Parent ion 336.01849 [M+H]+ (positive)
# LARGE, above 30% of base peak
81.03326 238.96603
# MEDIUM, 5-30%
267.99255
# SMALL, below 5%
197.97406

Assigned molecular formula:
C16H11Cl2NO3
Formula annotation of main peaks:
267.99255 C12H8Cl2NO2+; 238.96603 C11H5Cl2O2+; 81.03326 C5H5O+
Which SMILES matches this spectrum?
c1cc(-c2ccc(Cl)c(Cl)c2)oc1C(=O)NCc1ccco1
MS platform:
Orbitrap ID-X
Which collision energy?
20% (normalized)
